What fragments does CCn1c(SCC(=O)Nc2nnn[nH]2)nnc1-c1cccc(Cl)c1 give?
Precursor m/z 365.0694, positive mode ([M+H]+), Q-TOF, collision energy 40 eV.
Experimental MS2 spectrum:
<pre>
> 98.035: 149
> 137.016: 298
> 138.011: 696
> 138.995: 461
> 154.030: 132
> 165.022: 762 [C6H5N4S+]
> 166.035: 189
> 193.017: 211
> 212.005: 999 [C8H7ClN3S+]
> 213.004: 162
> 224.005: 170 [C9H7ClN3S+]
> 238.021: 433 [C10H9ClN3S+]
> 240.032: 839
> 280.031: 402 [C12H11ClN3OS+]
</pre>
CCS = 186.8
